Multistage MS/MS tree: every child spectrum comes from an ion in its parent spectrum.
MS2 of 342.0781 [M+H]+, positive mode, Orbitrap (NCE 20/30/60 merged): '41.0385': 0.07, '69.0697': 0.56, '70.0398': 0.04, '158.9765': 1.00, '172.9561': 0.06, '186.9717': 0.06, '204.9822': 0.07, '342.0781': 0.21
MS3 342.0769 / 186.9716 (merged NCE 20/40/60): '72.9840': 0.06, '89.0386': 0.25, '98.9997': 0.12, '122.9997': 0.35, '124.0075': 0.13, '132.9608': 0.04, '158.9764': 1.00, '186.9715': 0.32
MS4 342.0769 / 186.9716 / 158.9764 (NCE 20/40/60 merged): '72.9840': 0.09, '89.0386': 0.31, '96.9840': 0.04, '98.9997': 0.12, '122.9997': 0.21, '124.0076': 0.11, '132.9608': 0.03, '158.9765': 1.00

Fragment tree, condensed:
C15H18Cl2N3O2+, minus C7H13N3O gives C8H5Cl2O+, minus CO gives C7H5Cl2+
What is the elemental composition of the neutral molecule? C15H17Cl2N3O2
SMILES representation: CCCC1COC(Cn2cncn2)(c2ccc(Cl)cc2Cl)O1
Compound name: Propiconazole
